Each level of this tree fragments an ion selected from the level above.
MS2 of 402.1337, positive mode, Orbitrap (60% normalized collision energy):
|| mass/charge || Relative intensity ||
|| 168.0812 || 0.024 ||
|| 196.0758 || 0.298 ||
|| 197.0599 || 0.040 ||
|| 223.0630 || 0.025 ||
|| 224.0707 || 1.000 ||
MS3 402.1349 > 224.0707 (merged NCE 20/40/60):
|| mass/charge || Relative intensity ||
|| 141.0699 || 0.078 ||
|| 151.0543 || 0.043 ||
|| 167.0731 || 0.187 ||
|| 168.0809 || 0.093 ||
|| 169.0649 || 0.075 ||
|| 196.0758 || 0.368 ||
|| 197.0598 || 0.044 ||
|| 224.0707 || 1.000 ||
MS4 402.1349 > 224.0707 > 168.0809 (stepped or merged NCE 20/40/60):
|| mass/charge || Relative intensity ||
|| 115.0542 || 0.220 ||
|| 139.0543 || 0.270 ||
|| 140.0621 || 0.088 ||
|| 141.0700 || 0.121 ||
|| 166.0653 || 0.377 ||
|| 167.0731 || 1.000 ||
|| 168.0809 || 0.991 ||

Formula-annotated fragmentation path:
C24H20NO5+ -(C10H10O3)-> C14H10NO2+ -(C2O2)-> C12H10N+
Determine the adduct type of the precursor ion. [M+H]+
Elemental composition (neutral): C24H19NO5
So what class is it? Benzenoids > Phenol esters
Compound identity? Oxyphenisatin acetate
Molecular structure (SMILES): C(C)(=O)Oc1ccc(C2(c3ccc(OC(C)=O)cc3)C(=O)Nc3ccccc32)cc1
